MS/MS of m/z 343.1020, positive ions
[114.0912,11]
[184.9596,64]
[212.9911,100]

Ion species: [M+H]+. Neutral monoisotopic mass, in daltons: 342.0943. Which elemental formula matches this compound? C15H23BrN2O2. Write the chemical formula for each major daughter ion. 212.9911 C9H10BrO+; 184.9596 C7H6BrO+; 114.0912 C6H12NO+. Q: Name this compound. N-(3-bromo-4-ethoxybenzyl)-2-(morpholin-4-yl)ethanamine. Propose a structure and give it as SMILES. CCOc1ccc(CNCCN2CCOCC2)cc1Br. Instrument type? Orbitrap ID-X. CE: NCE 30.
